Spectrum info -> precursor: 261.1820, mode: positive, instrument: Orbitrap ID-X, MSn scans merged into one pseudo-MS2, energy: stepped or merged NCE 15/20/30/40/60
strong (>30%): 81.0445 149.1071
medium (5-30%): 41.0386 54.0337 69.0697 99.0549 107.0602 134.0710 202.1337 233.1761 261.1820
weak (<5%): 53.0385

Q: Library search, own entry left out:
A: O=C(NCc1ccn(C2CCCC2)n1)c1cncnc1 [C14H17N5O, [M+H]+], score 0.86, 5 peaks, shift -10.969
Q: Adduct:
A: [M+H]+
Q: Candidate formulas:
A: C13H20N6 (-0.8 ppm), C15H23F3 (-1.8 ppm), C12H24N2O4 (+4.3 ppm)
Q: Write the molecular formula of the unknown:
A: C13H20N6
Q: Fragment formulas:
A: 149.1071 C9H13N2+; 81.0445 C4H5N2+; 69.0697 C5H9+
Q: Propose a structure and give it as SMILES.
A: CNCc1cn(Cc2ccn(C3CCCC3)n2)nn1
